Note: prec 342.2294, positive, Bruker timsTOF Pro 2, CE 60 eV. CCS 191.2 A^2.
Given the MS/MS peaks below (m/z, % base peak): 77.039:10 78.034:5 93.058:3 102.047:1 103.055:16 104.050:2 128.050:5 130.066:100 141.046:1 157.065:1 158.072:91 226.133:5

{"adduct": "[M+H]+", "formula": "C19H27N5O", "groups": "amide; secondary amine; pyridine; pyrazole", "smiles": "CC(C)NC(=O)CNCc1cn(C2CCCC2)nc1-c1ccccn1"}
